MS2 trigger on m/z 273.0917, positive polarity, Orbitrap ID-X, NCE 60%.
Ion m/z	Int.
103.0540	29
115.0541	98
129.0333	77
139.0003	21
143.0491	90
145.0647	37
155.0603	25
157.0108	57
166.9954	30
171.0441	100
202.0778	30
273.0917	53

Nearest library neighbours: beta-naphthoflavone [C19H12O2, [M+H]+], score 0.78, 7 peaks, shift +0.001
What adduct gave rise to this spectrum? [M+H]+
Monoisotopic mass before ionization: 272.0837
Possible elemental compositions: C14H15F3S (-0.9 ppm), C10H14FN4O2P (+2.1 ppm), C19H12O2 (+2.6 ppm); 19 CHNOPSFCl formulas within 5 ppm
Neutral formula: C19H12O2
From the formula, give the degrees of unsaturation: 14
Chemical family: Flavonoids / Flavones
What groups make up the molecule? benzene ring
Enter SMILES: O=c1cc(-c2ccccc2)oc2c1ccc1ccccc12
State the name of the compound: alpha-Naphthoflavone
Typical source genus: Rhaponticum
